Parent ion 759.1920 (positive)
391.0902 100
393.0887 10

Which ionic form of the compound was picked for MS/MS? [2M+Na]+. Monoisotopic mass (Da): 368.1006. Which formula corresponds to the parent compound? C17H18F2N2O3S. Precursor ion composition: C34H36F4N4NaO6S2+. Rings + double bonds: 9. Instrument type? Bruker timsTOF Pro 2. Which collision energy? 20 eV. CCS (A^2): 262.0.
